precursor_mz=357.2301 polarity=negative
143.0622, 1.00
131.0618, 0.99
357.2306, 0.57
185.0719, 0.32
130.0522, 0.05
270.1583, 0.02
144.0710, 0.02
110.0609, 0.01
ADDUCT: [M-H]-
NEUTRAL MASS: 358.2369
FORMULA: C20H30N4O2
FRAGMENTS: 185.0719 C11H9N2O-; 143.0622 C9H7N2-; 131.0618 C8H7N2-
RDBE: 8
GROUPS: amide, tertiary amine, benzene ring, morpholine, imidazole
SMILES: CCC(C)(CNC(=O)CCCc1nc2ccccc2[nH]1)N1CCOCC1
INSTRUMENT: Bruker timsTOF Pro 2
COLLISION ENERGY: 40 eV
CCS: 190.7
